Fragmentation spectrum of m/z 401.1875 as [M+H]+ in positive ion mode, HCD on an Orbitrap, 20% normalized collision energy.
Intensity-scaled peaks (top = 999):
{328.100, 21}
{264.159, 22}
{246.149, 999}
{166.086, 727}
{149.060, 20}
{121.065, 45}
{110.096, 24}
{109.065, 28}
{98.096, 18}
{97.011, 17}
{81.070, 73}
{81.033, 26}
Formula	C22H25FN2O4
Smiles	c1(OCC(=O)NC2CCCC(OC(=O)Nc3ccc(F)cc3)C2)cccc(C)c1
